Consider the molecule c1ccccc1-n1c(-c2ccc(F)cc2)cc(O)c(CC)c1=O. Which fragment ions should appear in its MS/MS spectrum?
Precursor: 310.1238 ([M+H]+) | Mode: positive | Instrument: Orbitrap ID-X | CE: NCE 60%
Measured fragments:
big peaks [> 30 %]: 171.0604 216.0820 [C13H11FNO+] 240.0823 | mid-size peaks [5–30 %]: 161.0758 162.0547 170.0529 294.0927 [C18H13FNO2+] 310.1246 [C19H17FNO2+]
